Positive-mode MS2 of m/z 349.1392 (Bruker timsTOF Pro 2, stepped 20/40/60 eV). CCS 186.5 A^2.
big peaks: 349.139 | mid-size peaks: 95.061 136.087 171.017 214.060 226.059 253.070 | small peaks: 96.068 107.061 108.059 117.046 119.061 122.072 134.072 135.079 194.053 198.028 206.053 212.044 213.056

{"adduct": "[M+H]+", "formula": "C16H15F3N6", "smiles": "N#Cc1ccc(C(F)(F)F)nc1N1CCN(c2ccc(N)nc2)CC1"}
